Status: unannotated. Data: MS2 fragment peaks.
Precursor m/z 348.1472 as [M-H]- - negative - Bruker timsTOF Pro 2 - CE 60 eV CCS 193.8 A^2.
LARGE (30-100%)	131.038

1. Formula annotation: C19H19N5O2
2. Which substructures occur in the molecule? amide, methoxy, benzene ring, pyrazole, pyrimidine
3. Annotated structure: COc1ccc(-n2nc(C(=O)Nc3cnc(C4CC4)nc3)cc2C)cc1
